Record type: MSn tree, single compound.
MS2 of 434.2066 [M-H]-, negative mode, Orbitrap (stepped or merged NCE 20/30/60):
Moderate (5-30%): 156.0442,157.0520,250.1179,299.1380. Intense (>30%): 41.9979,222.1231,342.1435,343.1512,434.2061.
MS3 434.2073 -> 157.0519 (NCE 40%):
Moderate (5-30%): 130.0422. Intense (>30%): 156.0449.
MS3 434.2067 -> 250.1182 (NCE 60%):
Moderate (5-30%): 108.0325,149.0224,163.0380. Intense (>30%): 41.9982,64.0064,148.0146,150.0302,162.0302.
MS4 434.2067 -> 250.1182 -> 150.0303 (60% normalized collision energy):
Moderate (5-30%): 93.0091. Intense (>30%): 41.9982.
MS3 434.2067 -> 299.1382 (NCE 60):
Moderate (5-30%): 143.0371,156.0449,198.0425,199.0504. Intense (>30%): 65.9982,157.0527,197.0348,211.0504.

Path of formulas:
C25H28N3O4- -(C13H12O)-> C12H16N3O3- -(C6H12O)-> C6H4N3O2-
C25H28N3O4- -(C8H9NO)-> C17H19N2O3-
1. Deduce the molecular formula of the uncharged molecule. C25H29N3O4
2. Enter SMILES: CC(C)OCCCN1CC2=C(C1=O)C(c1ccc(OCc3ccccc3)cc1)NC(=O)N2
3. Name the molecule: 4-(4-(benzyloxy)phenyl)-6-(3-isopropoxypropyl)-3,4,6,7-tetrahydro-1H-pyrrolo(3,4-d)pyrimidine-2,5-dione
